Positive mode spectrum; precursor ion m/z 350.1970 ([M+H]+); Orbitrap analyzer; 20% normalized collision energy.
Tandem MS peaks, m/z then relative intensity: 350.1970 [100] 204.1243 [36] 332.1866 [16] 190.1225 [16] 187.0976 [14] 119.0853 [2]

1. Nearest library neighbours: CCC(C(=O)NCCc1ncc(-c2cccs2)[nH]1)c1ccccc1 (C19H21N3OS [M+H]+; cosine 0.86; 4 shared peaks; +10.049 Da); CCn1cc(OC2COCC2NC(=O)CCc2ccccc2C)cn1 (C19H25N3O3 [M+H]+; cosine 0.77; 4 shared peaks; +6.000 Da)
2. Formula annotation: C20H23N5O
3. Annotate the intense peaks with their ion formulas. 332.1866 C20H22N5+, 204.1243 C10H14N5+, 190.1225 C12H16NO+, 187.0976 C10H11N4+
4. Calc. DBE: 12
5. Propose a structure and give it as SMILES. CCC(C(=O)NCCNc1ccc(-n2cccc2)nn1)c1ccccc1
